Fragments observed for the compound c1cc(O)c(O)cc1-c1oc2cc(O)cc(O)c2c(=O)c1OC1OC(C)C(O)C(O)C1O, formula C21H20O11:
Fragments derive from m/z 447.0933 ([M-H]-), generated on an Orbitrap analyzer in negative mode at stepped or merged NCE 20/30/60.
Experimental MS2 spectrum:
447.0912:100 300.0263:83 301.0340:75 271.0239:63 255.0291:34 176.0334:17 151.0031:13 243.0289:12 163.0031:5 121.0287:4 245.0448:4 107.0129:4 178.9979:4 227.0337:4 175.0254:3
